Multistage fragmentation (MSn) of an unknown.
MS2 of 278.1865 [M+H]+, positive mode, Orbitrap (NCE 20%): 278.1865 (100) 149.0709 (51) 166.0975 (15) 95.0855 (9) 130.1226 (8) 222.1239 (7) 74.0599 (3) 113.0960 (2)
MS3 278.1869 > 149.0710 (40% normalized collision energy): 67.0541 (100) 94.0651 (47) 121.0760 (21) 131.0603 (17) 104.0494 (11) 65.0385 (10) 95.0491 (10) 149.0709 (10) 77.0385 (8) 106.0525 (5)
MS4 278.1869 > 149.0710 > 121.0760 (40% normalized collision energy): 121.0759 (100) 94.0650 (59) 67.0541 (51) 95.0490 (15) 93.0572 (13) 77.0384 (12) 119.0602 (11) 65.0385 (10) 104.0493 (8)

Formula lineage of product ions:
C15H24N3O2+ -(C7H15NO)-> C8H9N2O+ -(CO)-> C7H9N2+
Assigned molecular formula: C15H23N3O2. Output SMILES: CC(C)c1ncncc1C(=O)NC1CCOC(C)(C)C1.
